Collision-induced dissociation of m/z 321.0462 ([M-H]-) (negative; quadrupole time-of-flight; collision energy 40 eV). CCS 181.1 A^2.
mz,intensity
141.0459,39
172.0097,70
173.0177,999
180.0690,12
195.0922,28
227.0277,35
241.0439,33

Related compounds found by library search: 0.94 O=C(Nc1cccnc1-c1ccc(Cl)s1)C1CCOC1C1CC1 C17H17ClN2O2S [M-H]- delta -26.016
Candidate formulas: C13H8F6N2O (-1.9 ppm), C15H15ClN2O2S (-2.5 ppm), C11H11ClN8S (+5.9 ppm), C10H10ClF3N6O (-6.8 ppm), C8H17F2N2O5PS (-9.0 ppm); 96 CHNOPSFCl formulas within 10 ppm
What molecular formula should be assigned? C15H15ClN2O2S
Which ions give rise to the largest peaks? 241.0439 C13H9N2OS-; 227.0277 C12H7N2OS-; 173.0177 C9H5N2S-; 172.0097 C9H4N2S-; 141.0459 C9H5N2-
Translate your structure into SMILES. c1(Cl)ccc(-c2ncccc2NC(=O)C2CCOCC2)s1
Compound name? N-[2-(5-chlorothiophen-2-yl)pyridin-3-yl]oxane-4-carboxamide
